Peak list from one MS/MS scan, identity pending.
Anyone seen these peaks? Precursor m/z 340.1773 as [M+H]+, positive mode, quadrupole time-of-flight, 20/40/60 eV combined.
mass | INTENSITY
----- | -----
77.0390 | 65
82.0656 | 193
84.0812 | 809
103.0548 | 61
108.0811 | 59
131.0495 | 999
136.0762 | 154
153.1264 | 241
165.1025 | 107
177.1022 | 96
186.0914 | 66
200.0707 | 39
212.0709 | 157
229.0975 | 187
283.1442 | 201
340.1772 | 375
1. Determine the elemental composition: C18H21N5O2
2. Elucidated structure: Cc1c(C(=O)NCc2cc3ccccc3o2)nnn1C1CCNCC1
